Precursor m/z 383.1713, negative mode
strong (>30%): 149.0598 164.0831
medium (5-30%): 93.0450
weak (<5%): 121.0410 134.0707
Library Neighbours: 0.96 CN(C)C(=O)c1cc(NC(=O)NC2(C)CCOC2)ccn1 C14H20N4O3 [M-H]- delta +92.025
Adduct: [M+HCOO]-
Formula: C19H22N4O2
Rdbe: 11
Smiles: CN(C)C(=O)c1cc(NC(=O)NCc2ccc(C3CC3)cc2)ccn1
Instrument: Bruker timsTOF Pro 2
Collision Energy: 60 eV
Ccs: 276.3
